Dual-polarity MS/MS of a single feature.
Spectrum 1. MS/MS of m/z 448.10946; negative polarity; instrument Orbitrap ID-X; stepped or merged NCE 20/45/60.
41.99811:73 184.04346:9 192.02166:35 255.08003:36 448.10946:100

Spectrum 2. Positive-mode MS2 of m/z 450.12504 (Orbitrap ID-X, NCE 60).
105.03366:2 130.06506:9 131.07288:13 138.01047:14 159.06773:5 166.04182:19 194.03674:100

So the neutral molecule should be 449.1167 from 448.10946 as [M-H]-, 449.1178 from 450.12504 as [M+H]+.
Q: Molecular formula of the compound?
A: C21H24ClN3O4S
Q: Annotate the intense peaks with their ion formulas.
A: from the [M-H]- precursor, 184.04346 C8H10NO2S-; 41.99811 CNO-
Q: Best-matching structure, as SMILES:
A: CCN(CC)S(=O)(=O)c1ccc(C(=O)NC2CC(=O)N(c3ccc(Cl)cc3)C2)cc1
